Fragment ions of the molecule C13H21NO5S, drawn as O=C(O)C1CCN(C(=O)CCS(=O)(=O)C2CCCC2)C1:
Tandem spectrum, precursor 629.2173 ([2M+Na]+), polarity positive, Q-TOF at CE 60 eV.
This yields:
118.012  0.049 / 138.054  0.459 "C5H9NNaO2+" / 192.008  0.049 / 192.065  0.431 / 326.104  1.000 "C13H21NNaO5S+"
Ion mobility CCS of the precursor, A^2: 270.9
